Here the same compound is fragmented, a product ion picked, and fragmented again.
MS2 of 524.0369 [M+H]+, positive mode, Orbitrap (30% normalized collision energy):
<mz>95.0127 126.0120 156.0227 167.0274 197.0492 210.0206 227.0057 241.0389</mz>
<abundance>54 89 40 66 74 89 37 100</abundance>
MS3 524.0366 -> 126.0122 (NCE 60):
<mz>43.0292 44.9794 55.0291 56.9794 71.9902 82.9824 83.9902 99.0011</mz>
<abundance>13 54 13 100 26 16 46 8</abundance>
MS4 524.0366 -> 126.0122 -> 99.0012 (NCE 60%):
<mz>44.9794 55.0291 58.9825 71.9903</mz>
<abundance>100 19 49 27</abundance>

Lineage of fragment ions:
C19H18N5O7S3+ -(C15H14N2O7S2)-> C4H4N3S+ -(CHN)-> C3H3N2S+
FORMULA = C19H17N5O7S3
CLASS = Beta lactams
SMILES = N(OC)=C(C(=O)NC1C(=O)N2C(C(=O)O)=C(CSC(=O)c3ccco3)CSC12)c1csc(N)n1
NAME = Ceftiofur
